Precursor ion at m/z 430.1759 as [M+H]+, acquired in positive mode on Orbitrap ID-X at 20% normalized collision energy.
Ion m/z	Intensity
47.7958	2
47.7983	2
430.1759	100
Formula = C25H23N3O4
